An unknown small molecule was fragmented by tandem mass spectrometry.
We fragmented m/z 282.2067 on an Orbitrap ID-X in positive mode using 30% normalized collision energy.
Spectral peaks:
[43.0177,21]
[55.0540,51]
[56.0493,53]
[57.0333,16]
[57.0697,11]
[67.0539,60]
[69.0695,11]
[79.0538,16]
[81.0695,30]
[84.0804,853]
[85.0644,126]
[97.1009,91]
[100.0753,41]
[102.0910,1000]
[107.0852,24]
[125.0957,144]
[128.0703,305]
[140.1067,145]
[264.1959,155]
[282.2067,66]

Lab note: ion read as [M+H]+, so M = 282.2067 - 1.0073 = 281.1994 Da.
5 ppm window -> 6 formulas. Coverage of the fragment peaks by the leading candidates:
C16H27NO3 +1.2 ppm, 100%
C9H27N7OS -1.3 ppm, 77%
C13H28FNO4 -2.9 ppm, 37%
C10H28N5O2P +4.8 ppm, 72%
In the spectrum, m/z 128.0703 is attributed to C6H10NO2+ from C16H27NO3, which C9H27N7OS cannot reproduce.
C16H27NO3 (+1.2 ppm, RDBE 4) gives the best fit to the product ions.
Fragment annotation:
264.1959 C16H26NO2+, loss of water (H2O)
140.1067 C8H14NO+, loss of C8H14O2
128.0703 C6H10NO2+, loss of C10H18O
102.0910 C5H12NO+, loss of C11H16O2
84.0804 C5H10N+, loss of C11H18O3
Explained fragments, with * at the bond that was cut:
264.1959 *CC1CCCN1C(=O)C(C)C(=O)CCCCC=CC
140.1067 *CC1CCCN1C(=O)C(*)C
128.0703 *C(=O)N1CCCC1CO
102.0910 *N1CCCC1CO
The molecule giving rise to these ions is C1CCN(C(=O)C(C)C(=O)CCCCC=CC)C1CO (C16H27NO3).
NP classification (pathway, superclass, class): Alkaloids / Ornithine alkaloids / Pyrrolidine alkaloids
